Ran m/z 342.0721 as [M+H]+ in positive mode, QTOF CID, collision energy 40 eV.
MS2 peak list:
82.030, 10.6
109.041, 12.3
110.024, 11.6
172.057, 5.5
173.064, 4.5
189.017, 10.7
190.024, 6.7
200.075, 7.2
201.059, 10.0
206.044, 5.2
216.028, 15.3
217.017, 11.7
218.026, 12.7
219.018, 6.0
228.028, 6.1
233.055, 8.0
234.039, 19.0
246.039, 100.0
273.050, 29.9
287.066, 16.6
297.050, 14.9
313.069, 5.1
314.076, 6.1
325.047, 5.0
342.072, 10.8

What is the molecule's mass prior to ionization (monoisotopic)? 341.0634. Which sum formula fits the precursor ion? C17H13FN3O2S+. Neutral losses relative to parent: H3N (ammonia) to 325.047, CO (carbon monoxide) to 314.076. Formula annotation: C17H12FN3O2S. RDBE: 13. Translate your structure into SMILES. Cc1sc2nc(Cc3ccon3)[nH]c(=O)c2c1-c1ccc(F)cc1.
